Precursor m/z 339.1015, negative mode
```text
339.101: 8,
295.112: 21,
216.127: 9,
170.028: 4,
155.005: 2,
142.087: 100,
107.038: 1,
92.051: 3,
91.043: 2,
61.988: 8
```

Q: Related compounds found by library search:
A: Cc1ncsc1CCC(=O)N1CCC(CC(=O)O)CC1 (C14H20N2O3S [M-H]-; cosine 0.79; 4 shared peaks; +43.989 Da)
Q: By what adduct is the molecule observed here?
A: [M-H]-
Q: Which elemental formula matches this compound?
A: C15H20N2O5S
Q: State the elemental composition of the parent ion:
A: C15H19N2O5S-
Q: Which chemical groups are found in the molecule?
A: carboxylic acid; sulfone; urea; benzene ring; piperidine
Q: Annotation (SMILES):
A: c1cc(S(C)(=O)=O)ccc1NC(=O)N1CCCC(CC(=O)O)C1
Q: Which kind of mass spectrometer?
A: Orbitrap ID-X, MSn scans merged into one pseudo-MS2
Q: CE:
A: stepped or merged NCE 15/20/40/60
